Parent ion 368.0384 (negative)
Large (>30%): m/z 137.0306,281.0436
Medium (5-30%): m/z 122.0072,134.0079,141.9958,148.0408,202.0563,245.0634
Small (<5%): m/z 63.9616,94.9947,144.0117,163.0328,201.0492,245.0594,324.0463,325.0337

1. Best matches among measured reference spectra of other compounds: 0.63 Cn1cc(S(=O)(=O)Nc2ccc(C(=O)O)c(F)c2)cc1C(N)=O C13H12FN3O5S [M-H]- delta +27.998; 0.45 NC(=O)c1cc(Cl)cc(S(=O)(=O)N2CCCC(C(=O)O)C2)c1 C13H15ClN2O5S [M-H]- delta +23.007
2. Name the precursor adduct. [M-H]-
3. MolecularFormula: C14H15N3O5S2
4. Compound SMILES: n1(C)cc(S(=O)(=O)Nc2ccc(C(=O)O)cc2SC)cc1C(N)=O
5. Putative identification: 4-(5-carbamoyl-1-methyl-1H-pyrrole-3-sulfonamido)-3-(methylsulfanyl)benzoic acid
6. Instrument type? Bruker timsTOF Pro 2
7. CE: 40 eV
8. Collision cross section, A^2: 177.1
